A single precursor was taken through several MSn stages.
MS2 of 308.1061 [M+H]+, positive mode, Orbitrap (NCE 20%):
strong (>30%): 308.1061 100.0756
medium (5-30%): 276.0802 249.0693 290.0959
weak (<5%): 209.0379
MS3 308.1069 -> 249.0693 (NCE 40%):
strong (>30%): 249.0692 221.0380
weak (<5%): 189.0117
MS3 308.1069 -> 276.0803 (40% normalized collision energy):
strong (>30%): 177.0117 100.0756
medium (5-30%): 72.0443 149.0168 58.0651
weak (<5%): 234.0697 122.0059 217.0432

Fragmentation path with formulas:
C14H18N3O3S+ -(C2H5NO)-> C12H13N2O2S+
C14H18N3O3S+ -(CH4O)-> C13H14N3O2S+
FORMULA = C14H17N3O3S
SMILES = COC(=O)c1cnc(NCCCNC(C)=O)c2ccsc12
